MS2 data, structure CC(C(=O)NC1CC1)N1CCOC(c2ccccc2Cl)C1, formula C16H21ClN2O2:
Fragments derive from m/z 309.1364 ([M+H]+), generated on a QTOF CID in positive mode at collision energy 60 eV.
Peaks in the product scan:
103.055 : 40 [C8H7+], 115.055 : 14 [C9H7+], 125.016 : 62 [C7H6Cl+], 128.062 : 17 [C10H8+], 130.066 : 100 [C9H8N+]
139.031 : 12 [C8H8Cl+], 144.081 : 19 [C10H10N+], 164.027 : 17 [C9H7ClN+]
CCS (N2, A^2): 172.7
